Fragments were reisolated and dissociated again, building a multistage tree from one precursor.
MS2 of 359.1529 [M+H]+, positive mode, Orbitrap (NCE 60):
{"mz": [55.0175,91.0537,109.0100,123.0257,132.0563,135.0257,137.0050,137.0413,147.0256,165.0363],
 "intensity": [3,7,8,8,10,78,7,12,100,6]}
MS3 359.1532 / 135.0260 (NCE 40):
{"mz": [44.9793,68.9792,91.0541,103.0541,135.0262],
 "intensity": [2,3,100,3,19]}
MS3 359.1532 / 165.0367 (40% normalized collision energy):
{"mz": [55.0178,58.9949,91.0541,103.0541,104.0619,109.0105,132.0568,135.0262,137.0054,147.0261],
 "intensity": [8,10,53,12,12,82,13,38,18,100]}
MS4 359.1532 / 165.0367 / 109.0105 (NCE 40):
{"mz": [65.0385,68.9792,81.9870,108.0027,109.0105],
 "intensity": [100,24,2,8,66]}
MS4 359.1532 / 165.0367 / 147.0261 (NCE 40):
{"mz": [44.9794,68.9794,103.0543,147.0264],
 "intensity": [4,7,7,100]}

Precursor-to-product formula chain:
C18H23N4O2S+, minus C10H16N4O2 gives C8H7S+
C18H23N4O2S+, minus C9H14N4O gives C9H9OS+, minus C3H4O gives C6H5S+
C18H23N4O2S+, minus C9H14N4O gives C9H9OS+, minus H2O gives C9H7S+
Which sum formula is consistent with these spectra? C18H22N4O2S. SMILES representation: c1(NC(C)=O)cnn(C2CCN(C(=O)c3ccccc3SCC)C2)c1.
